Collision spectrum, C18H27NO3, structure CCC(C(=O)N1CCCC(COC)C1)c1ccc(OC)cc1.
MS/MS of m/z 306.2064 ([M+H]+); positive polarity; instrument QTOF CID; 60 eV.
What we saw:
- 77.0390 0.08
- 78.0463 0.05
- 91.0549 0.30
- 93.0703 0.02
- 98.0972 0.03
- 109.0651 0.02
- 115.0552 0.02
- 119.0498 0.03
- 121.0657 1.00
- 134.0734 0.05
- 149.0968 0.03
